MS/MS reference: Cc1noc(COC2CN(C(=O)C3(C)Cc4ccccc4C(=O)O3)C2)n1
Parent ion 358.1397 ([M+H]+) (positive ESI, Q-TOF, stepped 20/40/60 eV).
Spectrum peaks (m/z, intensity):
- + ≤ 5 %: 95.061
- ++ 5–30 %: 340.130; 189.056; 145.066; 143.050; 133.066; 133.029; 117.071; 115.055; 105.071
- +++ > 30 %: 358.141; 161.061
CCS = 175.9
